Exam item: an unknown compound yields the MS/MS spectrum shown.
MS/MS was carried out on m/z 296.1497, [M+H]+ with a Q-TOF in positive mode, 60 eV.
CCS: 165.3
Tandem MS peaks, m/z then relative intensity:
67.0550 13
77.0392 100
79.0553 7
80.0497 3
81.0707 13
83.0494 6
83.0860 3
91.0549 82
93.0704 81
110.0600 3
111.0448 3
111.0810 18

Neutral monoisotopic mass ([M+H]+): 296.1497 - 1.0073 = 295.1424 Da
Taking C15H21NO5 from the 19 candidates at 10 ppm (+1.5 ppm error, RDBE 6).
Key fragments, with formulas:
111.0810 C7H11O+, loss of C8H11NO4
93.0704 C7H9+, loss of C8H13NO5
91.0549 C7H7+, loss of C8H15NO5
83.0494 C5H7O+, loss of C10H15NO4
81.0707 C6H9+, loss of C9H13NO5
79.0553 C6H7+, loss of C9H15NO5
77.0392 C6H5+, loss of C9H17NO5
67.0550 C5H7+, loss of C10H15NO5
In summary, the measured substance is O=C(C1OCC2CCCC21)N1CC2COCC2(C(=O)O)C1, of composition C15H21NO5.
